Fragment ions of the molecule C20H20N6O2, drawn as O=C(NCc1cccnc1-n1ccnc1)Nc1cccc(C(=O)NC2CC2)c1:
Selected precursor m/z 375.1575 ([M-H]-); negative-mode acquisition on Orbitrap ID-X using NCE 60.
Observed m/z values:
175.0870:100[C10H11N2O-] 92.0500:82[C6H6N-] 144.0561:61[C8H6N3-] 41.9981:48[CNO-] 67.0296:41[C3H3N2-] 93.0453:20 50.0031:15[C3N-] 148.0762:14[C9H10NO-] 135.0557:10[C7H7N2O-] 117.0452:7[C7H5N2-] 82.0292:6[C4H4NO-] 146.0476:6 147.0554:6 52.0188:5[C3H2N-] 146.0605:5[C9H8NO-]
